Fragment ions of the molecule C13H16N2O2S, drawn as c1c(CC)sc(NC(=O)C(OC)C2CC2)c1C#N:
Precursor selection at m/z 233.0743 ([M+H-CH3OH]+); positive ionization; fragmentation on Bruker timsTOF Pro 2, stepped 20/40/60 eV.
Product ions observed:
large: 233.0750, 191.0644, 179.0281, 151.0330, 124.0224
medium: 205.0805, 203.0279, 165.0491, 157.0767, 150.0251, 143.0609, 142.0533, 134.0065, 118.0529, 97.0114, 90.0345, 81.0345, 80.0503
